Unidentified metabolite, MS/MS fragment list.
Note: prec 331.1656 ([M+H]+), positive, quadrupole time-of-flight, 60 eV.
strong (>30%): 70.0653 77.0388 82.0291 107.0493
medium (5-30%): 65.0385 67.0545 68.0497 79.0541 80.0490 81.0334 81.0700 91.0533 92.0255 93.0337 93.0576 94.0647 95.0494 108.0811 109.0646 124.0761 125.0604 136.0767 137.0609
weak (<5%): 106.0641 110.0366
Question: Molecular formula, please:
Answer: C18H22N2O4
Question: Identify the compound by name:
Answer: 3-(3-methoxyphenoxy)-1-[2-(3-methyl-1,2-oxazol-5-yl)pyrrolidin-1-yl]propan-1-one
Question: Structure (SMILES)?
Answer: COc1cccc(OCCC(=O)N2CCCC2c2cc(C)no2)c1
